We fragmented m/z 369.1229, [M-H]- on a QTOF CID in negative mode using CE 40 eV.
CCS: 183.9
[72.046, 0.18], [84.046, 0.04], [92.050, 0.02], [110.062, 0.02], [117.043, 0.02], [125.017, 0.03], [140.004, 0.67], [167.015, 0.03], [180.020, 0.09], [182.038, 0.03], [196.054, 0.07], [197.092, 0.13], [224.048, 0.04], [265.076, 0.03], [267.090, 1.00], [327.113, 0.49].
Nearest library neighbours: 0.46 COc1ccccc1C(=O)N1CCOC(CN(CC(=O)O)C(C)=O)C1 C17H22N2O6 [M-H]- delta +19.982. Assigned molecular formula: C17H23ClN2O5. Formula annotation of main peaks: 327.113 C15H20ClN2O4-; 267.090 C13H16ClN2O2-; 224.048 C11H11ClNO2-; 196.054 C10H11ClNO-; 140.004 C7H5ClO-; 125.017 C7H6Cl-; 84.046 C4H6NO-; 72.046 C3H6NO-. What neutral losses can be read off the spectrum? C2H2O (ketene) to 327.113. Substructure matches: carboxylic acid, amide, methoxy, tertiary amine, benzene ring, morpholine, aryl chloride. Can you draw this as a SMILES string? C1CN(Cc2cc(Cl)ccc2OC)CC(CN(CC(=O)O)C(C)=O)O1.
